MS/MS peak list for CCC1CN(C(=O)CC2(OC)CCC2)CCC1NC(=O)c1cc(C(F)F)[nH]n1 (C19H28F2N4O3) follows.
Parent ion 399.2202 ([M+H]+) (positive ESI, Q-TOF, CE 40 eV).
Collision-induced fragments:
MAJOR (30-100%): [95.0860 [C7H11+],112.1125 [C7H14N+],145.0214 [C5H3F2N2O+],162.0479 [C5H6F2N3O+],299.1323 [C13H17F2N4O2+]]
MODERATE (5-30%): [138.0919,155.1187 [C8H15N2O+],256.1264 [C12H16F2N3O+]]
CCS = 198.0
